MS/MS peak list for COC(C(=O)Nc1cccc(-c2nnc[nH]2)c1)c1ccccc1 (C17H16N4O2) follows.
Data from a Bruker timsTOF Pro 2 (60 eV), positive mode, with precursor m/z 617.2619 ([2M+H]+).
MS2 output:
277.109 100
199.063 45
249.113 21
171.070 6
131.059 4
